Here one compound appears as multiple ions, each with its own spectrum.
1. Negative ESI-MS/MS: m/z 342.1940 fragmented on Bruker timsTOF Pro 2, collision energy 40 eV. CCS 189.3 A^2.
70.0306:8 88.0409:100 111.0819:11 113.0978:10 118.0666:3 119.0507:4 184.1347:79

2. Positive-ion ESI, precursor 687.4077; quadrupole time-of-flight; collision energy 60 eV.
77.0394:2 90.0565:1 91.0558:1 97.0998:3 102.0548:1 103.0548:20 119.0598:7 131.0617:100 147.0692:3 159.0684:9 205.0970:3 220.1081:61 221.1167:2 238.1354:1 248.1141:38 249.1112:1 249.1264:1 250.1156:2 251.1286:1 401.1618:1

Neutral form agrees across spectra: 343.2013 from 342.1940 as [M-H]-; 343.2002 from 687.4077 as [2M+H]+.
formula: C18H25N5O2
fragments: from the [M-H]- precursor, 184.1347 C10H18NO2-; 113.0978 C7H13O-; 111.0819 C7H11O-; 88.0409 C3H6NO2-; 70.0306 C3H4NO-
smiles: CC(OC1CCCCCC1)C(=O)NCc1ccc(-c2nnn[nH]2)cc1
